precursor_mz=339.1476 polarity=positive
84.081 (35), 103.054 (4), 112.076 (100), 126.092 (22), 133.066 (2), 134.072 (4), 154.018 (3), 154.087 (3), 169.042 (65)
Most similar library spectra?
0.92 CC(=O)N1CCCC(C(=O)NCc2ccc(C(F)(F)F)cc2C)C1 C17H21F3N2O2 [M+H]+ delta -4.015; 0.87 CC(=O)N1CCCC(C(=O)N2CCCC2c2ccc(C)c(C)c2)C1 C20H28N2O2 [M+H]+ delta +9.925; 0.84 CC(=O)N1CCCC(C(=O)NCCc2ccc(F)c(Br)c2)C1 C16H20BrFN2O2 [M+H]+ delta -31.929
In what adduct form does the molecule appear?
[M+H]+
Determine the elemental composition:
C17H23ClN2O3
What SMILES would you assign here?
COc1ccc(CCNC(=O)C2CCCN(C(C)=O)C2)c(Cl)c1
Identity:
1-acetyl-N-[2-(2-chloro-4-methoxyphenyl)ethyl]piperidine-3-carboxamide
Which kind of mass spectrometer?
Bruker timsTOF Pro 2
Which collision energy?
40 eV
CCS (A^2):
172.1
